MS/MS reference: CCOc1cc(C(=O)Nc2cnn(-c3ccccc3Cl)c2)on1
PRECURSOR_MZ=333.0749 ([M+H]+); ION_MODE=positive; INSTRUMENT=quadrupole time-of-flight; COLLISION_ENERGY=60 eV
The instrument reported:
**dominant [above 30% of base peak]** 84.009 [C3H2NO2+]; 111.000 [C6H4Cl+]; 112.004 [C4H2NO3+]; 131.061; 132.069; 138.011; 158.072 [C9H8N3+]
**intermediate [5-30%]** 104.050; 117.058; 123.000; 130.053; 142.053 [C9H6N2+]; 150.011; 165.022
Collision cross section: 182.3
